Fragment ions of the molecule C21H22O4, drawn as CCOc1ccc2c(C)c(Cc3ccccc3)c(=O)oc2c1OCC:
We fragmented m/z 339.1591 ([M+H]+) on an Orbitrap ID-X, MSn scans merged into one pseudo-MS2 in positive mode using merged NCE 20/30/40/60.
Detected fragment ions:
major, over 30%	205.0496 261.1120 [C15H17O4+] 233.0809 [C13H13O4+] 339.1594 [C21H23O4+] 103.0542 177.0547
moderate, 5 to 30%	131.0492 93.0699 [C7H9+] 159.0441 77.0385 [C6H5+] 121.0649 95.0491 91.0542 [C7H7+] 149.0598
minor, up to 5%	115.0543 51.0229
